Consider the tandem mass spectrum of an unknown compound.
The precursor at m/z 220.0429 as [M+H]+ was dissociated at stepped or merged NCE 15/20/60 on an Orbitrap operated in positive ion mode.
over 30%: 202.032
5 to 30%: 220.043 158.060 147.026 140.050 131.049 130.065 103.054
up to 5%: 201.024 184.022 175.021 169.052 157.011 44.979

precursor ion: C11H10NO2S+
formula: C11H9NO2S
rdbe: 8
smiles: O=C(O)c1ncsc1Cc1ccccc1
